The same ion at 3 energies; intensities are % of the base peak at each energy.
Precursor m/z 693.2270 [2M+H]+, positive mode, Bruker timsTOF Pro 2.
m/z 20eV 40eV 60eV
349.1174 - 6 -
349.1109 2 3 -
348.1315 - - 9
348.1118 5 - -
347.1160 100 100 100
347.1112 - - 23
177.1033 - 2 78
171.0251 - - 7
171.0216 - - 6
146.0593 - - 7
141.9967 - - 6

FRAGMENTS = 177.1033 C10H13N2O+
FORMULA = C16H18N4O3S
SMILES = CN1C(=O)CC(CNS(=O)(=O)c2cccnc2)C1c1cccnc1
NAME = N-{[(2R,3S)-1-methyl-5-oxo-2-(pyridin-3-yl)pyrrolidin-3-yl]methyl}pyridine-3-sulfonamide
